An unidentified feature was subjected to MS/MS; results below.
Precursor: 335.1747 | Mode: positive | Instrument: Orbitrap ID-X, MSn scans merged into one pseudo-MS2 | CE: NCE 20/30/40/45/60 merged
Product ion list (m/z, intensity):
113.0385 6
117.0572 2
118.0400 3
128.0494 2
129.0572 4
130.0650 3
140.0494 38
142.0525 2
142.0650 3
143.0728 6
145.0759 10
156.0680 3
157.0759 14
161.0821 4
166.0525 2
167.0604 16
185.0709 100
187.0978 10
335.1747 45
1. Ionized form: [M+H]+
2. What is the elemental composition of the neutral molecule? C21H22N2O2
3. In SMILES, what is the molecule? Cc1ccc(C(C)C)c(OCC(=O)Nc2cccc3ncccc23)c1
